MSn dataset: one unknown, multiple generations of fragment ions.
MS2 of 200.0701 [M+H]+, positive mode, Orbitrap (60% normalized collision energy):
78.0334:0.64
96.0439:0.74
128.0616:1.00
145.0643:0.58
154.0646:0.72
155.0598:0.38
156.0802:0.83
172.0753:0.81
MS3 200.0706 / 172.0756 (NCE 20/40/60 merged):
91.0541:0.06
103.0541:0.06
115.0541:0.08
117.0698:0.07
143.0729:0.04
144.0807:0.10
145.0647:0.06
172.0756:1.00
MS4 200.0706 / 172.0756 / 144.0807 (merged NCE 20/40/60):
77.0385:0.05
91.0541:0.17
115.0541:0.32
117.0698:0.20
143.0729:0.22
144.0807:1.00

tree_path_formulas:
C12H10NO2+, minus CO gives C11H10NO+, minus CO gives C10H10N+
Which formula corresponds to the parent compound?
C12H9NO2
Structural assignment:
c1(-c2ccccc2)cnccc1C(=O)O
Known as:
3-Phenylisonicotinic acid
